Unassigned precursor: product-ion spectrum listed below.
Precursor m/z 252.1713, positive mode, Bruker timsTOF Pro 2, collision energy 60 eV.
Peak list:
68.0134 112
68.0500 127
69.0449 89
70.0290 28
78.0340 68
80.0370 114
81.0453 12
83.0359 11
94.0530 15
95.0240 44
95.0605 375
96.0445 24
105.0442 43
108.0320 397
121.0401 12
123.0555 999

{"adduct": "[M+H]+", "precursor_ion": "C13H22N3O2+", "formula": "C13H21N3O2", "groups": "amide, alcohol, pyrazole", "smiles": "CCc1c(C(=O)N2CC(O)C2)cnn1CC(C)C"}
